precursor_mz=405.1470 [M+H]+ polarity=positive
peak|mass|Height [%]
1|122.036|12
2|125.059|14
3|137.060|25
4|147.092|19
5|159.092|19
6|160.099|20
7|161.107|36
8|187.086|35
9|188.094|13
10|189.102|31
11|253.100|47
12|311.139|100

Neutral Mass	404.1406
Formula	C20H24N2O5S
Smiles	c1cccc(OCC(=O)Nc2ccc3c(c2)CCCN3S(=O)(=O)CC)c1OC
Name	N-[1-(ethanesulfonyl)-1,2,3,4-tetrahydroquinolin-6-yl]-2-(2-methoxyphenoxy)acetamide
Instrument	Orbitrap ID-X
Collision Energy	30% (normalized)
